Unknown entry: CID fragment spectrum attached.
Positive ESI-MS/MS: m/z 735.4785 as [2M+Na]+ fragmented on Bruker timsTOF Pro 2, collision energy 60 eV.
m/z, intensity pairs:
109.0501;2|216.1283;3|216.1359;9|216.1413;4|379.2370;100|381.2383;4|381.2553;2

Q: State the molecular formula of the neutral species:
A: C22H32N2O2
Q: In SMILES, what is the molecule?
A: CC1CCC(NC(=O)C(C)N2CC3(CCOCC3)c3ccccc32)CC1
